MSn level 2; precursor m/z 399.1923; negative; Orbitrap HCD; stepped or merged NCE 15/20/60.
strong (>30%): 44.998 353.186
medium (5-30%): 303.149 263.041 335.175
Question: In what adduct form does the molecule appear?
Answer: [M+HCOO]-
Question: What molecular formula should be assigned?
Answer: C21H26N2O3
Question: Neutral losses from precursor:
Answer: CH2O2 (formic acid from the adduct) to 353.186
Question: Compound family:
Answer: Alkaloids and derivatives > Yohimbine alkaloids
Question: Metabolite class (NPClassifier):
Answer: Alkaloids > Tryptophan alkaloids
Question: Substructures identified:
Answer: ester; alcohol; methoxy; tertiary amine; benzene ring; indole; piperidine
Question: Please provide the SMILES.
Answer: COC(=O)C1C(O)CCC2CN3CCc4c([nH]c5ccccc45)C3CC21
